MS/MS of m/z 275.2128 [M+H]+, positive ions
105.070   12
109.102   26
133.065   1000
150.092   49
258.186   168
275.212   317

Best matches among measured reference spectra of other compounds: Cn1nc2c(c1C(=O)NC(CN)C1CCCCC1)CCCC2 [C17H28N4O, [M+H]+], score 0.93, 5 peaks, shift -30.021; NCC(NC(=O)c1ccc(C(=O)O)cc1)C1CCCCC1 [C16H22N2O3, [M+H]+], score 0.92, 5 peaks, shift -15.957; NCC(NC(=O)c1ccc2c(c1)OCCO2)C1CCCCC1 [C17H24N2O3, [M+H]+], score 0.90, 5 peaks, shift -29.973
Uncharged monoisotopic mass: 274.2045
Formula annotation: C17H26N2O
Which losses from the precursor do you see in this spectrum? H3N (ammonia) to 258.186
What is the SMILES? CCc1ccccc1C(=O)NCC1CCC(CN)CC1
Instrument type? Bruker timsTOF Pro 2
Energy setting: 20 eV
CCS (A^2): 173.8
